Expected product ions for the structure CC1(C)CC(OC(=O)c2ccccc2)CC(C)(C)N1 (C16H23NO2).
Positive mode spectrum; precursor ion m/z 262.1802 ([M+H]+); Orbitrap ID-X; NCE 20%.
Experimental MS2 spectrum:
58.0650/84.5 [C3H8N+]
81.0696/2.6 [C6H9+]
84.0806/5.1 [C5H10N+]
123.1166/21.3 [C9H15+]
140.1433/32.4 [C9H18N+]
262.1803/100.0 [C16H24NO2+]
